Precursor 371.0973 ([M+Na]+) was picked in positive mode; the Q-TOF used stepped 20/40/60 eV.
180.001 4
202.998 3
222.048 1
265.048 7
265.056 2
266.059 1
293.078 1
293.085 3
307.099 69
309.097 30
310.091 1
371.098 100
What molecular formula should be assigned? C15H22ClFN2O2S. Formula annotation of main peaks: 307.099 C14H18ClFN2NaO+. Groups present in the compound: urea, benzene ring, aryl fluoride, aryl chloride. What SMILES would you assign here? CC(C)C(NC(=O)NCC(C)S(C)=O)c1ccc(Cl)cc1F.
